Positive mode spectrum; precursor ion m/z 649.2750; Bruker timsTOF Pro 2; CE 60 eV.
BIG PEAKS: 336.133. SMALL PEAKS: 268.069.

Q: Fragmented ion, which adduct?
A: [2M+Na]+
Q: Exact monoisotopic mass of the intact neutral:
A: 313.1426
Q: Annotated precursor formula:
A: C34H38N6NaO6+
Q: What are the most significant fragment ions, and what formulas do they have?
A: 336.133 C17H19N3NaO3+
Q: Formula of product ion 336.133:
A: C17H19N3NaO3+
Q: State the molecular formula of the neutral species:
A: C17H19N3O3
Q: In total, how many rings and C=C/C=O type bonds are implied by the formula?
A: 10
Q: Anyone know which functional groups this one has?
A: carboxylic acid, amide, benzene ring, pyrazole
Q: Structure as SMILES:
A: Cc1cc(C(=O)Nc2cccc(C(=O)O)c2)nn1C(C)C1CC1
